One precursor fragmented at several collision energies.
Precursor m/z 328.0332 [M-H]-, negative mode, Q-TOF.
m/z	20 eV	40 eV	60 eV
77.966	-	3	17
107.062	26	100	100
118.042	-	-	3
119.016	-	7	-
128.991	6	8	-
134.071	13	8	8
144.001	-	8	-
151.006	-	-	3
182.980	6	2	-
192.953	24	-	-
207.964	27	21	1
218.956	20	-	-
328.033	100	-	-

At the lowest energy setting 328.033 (C13H12ClFN3O2S-) is the base peak; at the highest, 107.062 (C6H7N2-) is.
- Label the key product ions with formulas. 218.956 C7H3ClFNO2S-, 207.964 C6H4ClFNO2S-, 192.953 C6H3ClFO2S-, 134.071 C7H8N3-, 107.062 C6H7N2-, 77.966 NO2S-
- Elemental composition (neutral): C13H13ClFN3O2S
- Tentative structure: CC1CN(S(=O)(=O)c2cc(F)ccc2Cl)Cc2c[nH]nc21
- Identity: 5-(2-chloro-5-fluorobenzenesulfonyl)-7-methyl-2H,4H,5H,6H,7H-pyrazolo[4,3-c]pyridine
